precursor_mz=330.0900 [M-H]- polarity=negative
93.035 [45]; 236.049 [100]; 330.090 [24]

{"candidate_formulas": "C18H18ClNO3 (-0.7 ppm), C11H24Cl2N3O2P (-3.1 ppm), C15H19ClFNO4 (-4.2 ppm), C11H14F5N3O3 (+5.3 ppm); 68 CHNOPSFCl formulas within 10 ppm", "formula": "C18H18ClNO3", "rdbe": "10", "smiles": "c1ccc(OC2CCN(C(=O)c3cc(Cl)ccc3O)CC2)cc1", "instrument": "Bruker timsTOF Pro 2", "collision_energy": "20 eV", "ccs": "182.4"}
